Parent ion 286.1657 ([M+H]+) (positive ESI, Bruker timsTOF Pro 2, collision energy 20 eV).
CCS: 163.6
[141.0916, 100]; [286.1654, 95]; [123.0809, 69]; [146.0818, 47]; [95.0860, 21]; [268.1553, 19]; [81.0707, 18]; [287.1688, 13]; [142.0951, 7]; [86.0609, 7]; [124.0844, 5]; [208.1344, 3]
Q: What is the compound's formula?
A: C14H23NO5
Q: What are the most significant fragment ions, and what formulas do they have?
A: 268.1553 C14H22NO4+, 208.1344 C12H18NO2+, 146.0818 C6H12NO3+, 141.0916 C8H13O2+, 123.0809 C8H11O+, 95.0860 C7H11+, 86.0609 C4H8NO+, 81.0707 C6H9+
Q: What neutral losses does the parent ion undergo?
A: H2O (water) to 268.1553
Q: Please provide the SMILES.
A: C1CN(C(=O)CCC2CCC(C)O2)C(CC(=O)O)CO1
